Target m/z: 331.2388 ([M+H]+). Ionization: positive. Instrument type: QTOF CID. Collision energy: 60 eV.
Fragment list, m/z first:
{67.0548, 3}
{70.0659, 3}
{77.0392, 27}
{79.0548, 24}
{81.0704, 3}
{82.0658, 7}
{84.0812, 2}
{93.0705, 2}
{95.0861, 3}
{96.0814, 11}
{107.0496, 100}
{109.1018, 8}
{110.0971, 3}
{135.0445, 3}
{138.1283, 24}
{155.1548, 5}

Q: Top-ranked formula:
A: C20H30N2O2
Q: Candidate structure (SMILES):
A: CC(C)Oc1ccccc1CC(=O)N1CC2(CCNCC2)CC1C
